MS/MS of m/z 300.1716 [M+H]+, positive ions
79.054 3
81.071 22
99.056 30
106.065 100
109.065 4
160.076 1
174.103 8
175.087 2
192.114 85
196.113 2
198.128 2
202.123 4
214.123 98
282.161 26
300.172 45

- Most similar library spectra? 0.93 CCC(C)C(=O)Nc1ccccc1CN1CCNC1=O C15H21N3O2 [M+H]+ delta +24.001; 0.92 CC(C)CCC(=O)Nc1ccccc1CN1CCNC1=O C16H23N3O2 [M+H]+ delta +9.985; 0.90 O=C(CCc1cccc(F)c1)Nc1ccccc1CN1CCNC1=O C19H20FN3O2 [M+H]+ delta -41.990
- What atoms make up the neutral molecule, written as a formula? C17H21N3O2
- Losses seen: H2O (water) to 282.161
- What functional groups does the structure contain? amide, urea, benzene ring
- Name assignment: N-{2-[(2-oxoimidazolidin-1-yl)methyl]phenyl}cyclohex-3-ene-1-carboxamide
- Top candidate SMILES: O=C(Nc1ccccc1CN1CCNC1=O)C1CC=CCC1
- Instrument: Bruker timsTOF Pro 2
- Collision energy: 20 eV
- Collision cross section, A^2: 168.8
